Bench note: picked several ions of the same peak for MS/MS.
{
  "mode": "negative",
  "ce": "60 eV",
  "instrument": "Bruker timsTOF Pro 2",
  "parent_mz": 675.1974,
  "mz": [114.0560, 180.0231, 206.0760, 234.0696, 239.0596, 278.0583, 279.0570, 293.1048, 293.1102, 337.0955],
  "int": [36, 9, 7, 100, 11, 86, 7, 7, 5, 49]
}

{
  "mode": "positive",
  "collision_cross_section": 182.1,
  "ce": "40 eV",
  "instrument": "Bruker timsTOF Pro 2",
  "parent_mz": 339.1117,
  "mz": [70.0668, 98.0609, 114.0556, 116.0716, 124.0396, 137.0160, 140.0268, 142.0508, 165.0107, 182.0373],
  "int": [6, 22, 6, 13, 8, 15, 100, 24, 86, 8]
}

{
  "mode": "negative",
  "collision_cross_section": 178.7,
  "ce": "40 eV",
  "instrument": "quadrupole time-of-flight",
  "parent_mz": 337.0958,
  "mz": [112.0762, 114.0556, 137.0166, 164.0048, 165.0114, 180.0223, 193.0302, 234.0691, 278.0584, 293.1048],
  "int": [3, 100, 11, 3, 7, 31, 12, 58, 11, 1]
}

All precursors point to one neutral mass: 338.1023 from 675.1974 as [2M-H]-, 338.1044 from 339.1117 as [M+H]+, 338.1031 from 337.0958 as [M-H]-.
Q: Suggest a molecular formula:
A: C16H19ClN2O4
Q: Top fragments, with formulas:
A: from the [M-H]- precursor, 278.0584 C14H13ClNO3-, 234.0691 C13H13ClNO-, 180.0223 C9H7ClNO-, 137.0166 C8H6Cl-, 114.0556 C5H8NO2-
Q: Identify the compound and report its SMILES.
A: CC(=O)NC(CC(=O)N1CCC(C(=O)O)C1)c1ccc(Cl)cc1
Q: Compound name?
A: 1-[3-(4-chlorophenyl)-3-acetamidopropanoyl]pyrrolidine-3-carboxylic acid
